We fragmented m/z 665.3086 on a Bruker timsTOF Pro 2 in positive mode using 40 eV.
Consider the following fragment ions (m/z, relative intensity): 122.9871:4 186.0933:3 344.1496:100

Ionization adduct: [2M+Na]+
Molecular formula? C18H19N5O
Identify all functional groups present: amide; primary amine; benzene ring; pyrrolidine
Translate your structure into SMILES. NC1CN(C(=O)Cn2nnc3ccccc32)CC1c1ccccc1
